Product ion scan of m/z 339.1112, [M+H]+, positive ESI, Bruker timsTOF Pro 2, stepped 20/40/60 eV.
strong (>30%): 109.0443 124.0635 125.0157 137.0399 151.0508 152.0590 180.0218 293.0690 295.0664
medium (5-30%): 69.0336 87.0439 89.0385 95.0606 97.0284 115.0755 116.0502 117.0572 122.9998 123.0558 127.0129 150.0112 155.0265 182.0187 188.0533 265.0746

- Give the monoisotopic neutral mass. 338.1033
- What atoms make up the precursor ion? C16H20ClN2O4+
- Annotated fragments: 293.0690 C14H14ClN2O3+; 151.0508 C7H7N2O2+; 125.0157 C7H6Cl+; 124.0635 C6H8N2O+; 123.0558 C6H7N2O+
- Write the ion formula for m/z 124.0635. C6H8N2O+
- Can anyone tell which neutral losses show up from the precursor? C2H6O (ethanol) to 293.0690
- Substructure-indicative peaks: 125.0157 = chlorobenzyl
- Top-ranked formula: C16H19ClN2O4
- Rings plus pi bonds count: 8
- What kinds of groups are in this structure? benzene ring, aryl chloride
- Output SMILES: CCOC1(c2nnc(COc3c(C)cccc3Cl)o2)CCOC1
- Compound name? 2-[(2-chloro-6-methylphenoxy)methyl]-5-(3-ethoxyoxolan-3-yl)-1,3,4-oxadiazole
